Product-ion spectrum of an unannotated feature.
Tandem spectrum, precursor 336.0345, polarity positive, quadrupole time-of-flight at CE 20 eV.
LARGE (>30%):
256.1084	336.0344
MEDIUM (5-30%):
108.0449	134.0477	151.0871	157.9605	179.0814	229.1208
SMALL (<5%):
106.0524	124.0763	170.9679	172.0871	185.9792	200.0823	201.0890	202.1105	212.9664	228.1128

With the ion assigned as [M+H]+, the free molecule has mass 336.0345 - 1.0073 = 335.0272.
Elemental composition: C14H14BrN3O2, +0.8 ppm, RDBE 9.
Formulas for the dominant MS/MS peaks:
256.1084 C14H14N3O2+, loss of hydrogen bromide (BrH)
179.0814 C9H11N2O2+, loss of C5H4BrN
157.9605 C5H5BrN+, loss of C9H10N2O2
151.0871 C8H11N2O+, loss of C6H4BrNO
134.0477 C7H6N2O+, loss of C7H9BrNO
Parts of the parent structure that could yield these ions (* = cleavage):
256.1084 *c1cnccc1CNC(=O)c1noc2c1CCCC2
179.0814 *CNC(=O)c1noc2c1CCCC2
157.9605 *c1ccncc1Br
134.0477 *C(=O)NCc1ccncc1*
Identified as O=C(NCc1ccncc1Br)c1noc2c1CCCC2 (molecular formula C14H14BrN3O2).
